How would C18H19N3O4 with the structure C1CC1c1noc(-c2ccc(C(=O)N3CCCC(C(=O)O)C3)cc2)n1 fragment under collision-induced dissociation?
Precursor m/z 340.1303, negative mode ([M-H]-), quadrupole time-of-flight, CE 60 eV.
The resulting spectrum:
| peak_mz | Abund |
| :--- | :--- |
| 144.0327 | 100 |
| 170.0486 | 15 |
| 183.0575 | 7 |
| 184.0645 | 22 |
| 185.0709 | 15 |
| 200.0467 | 26 |
